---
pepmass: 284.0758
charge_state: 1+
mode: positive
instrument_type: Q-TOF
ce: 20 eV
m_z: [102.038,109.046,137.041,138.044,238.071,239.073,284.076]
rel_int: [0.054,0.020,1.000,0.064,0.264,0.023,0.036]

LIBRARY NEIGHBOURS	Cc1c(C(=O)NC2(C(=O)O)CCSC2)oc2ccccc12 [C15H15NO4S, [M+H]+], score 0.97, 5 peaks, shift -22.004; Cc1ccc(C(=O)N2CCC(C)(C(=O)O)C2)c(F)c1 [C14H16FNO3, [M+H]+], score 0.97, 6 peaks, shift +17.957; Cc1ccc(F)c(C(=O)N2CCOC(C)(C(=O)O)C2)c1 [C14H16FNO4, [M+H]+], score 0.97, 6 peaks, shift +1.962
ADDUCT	[M+H]+
NEUTRAL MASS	283.0678
CANDIDATE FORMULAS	C7H13F4NO6 (+2.2 ppm), C13H14FNO3S (+2.4 ppm), C6H14F4N3O3P (-8.4 ppm), C7H14ClF4N3O2 (-9.0 ppm); 32 CHNOPSFCl formulas within 10 ppm
FORMULA	C13H14FNO3S
SMILES	S1CCC(NC(=O)c2cc(C)ccc2F)(C(=O)O)C1
NAME	3-(2-fluoro-5-methylbenzamido)thiolane-3-carboxylic acid
